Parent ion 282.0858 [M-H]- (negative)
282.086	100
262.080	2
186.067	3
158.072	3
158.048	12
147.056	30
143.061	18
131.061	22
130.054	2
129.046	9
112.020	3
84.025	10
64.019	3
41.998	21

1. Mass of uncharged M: 283.0932
2. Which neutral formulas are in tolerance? C13H12F3N3O (-0.6 ppm), C11H17N5S2 (+1.9 ppm), C15H16ClF2N (-3.0 ppm); 16 CHNOPSFCl formulas within 5 ppm
3. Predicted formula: C13H12F3N3O
4. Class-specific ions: 41.998 = cyanate
5. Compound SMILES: O=C(Cc1c[nH]c2ncccc12)N1CC(C(F)(F)F)C1
6. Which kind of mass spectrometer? Orbitrap ID-X, MSn scans merged into one pseudo-MS2
7. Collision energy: merged NCE 20/40/45/60
